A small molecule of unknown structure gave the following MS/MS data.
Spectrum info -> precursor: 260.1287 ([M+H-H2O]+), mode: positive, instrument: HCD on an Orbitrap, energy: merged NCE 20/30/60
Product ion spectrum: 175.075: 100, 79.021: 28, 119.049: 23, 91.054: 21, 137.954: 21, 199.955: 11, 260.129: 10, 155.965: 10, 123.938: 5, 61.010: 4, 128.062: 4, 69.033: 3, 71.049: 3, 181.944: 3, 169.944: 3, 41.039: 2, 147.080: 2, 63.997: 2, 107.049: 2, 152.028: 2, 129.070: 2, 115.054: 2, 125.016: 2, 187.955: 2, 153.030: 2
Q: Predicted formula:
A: C15H19NO4
Q: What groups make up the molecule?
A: carboxylic acid, amide, benzene ring
Q: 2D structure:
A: CC(CNC(=O)c1cccc(C2CCOC2)c1)C(=O)O
